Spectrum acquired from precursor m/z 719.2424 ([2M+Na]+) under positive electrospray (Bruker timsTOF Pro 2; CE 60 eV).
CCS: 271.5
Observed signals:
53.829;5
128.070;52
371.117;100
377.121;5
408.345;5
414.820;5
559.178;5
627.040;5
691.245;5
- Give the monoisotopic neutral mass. 348.1256
- Which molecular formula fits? C16H20N4O3S
- RDB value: 9
- Can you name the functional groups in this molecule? lactam, sulfonamide, benzene ring, pyrazole
- Proposed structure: CCCc1ccc(S(=O)(=O)Nc2cc3n(n2)CCN(C)C3=O)cc1
